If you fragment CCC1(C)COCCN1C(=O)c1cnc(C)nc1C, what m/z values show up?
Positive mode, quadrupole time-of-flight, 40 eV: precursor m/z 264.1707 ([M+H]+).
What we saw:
- 178.098 (5.8) (C9H12N3O+),
- 137.071 (13.8) (C7H9N2O+),
- 136.090 (3.7),
- 135.056 (100.0) (C7H7N2O+),
- 134.071 (3.5) (C7H8N3+),
- 122.084 (10.8),
- 109.076 (4.4) (C6H9N2+),
- 107.061 (29.2) (C6H7N2+),
- 96.045 (7.5) (C5H6NO+),
- 94.029 (79.0),
- 80.050 (12.8) (C5H6N+),
- 66.034 (5.5) (C4H4N+)
Collision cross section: 165.2
